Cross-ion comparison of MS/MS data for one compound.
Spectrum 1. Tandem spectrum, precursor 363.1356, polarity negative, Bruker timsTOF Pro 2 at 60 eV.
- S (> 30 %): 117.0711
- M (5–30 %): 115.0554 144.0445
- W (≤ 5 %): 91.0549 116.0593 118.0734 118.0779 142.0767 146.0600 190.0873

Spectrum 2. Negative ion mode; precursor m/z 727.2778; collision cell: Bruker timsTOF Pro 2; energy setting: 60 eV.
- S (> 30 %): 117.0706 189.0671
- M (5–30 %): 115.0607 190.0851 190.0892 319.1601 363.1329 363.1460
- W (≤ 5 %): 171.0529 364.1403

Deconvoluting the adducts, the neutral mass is 364.1429 from 363.1356 as [M-H]-, 364.1425 from 727.2778 as [2M-H]-.
FORMULA: C21H20N2O4
FRAGMENTS: from the [M-H]- precursor, 144.0445 C9H6NO-, 117.0711 C9H9-, 115.0554 C9H7-
SMILES: O=C(O)C1CN(C(=O)CN2Cc3ccccc3C2=O)CC1c1ccccc1
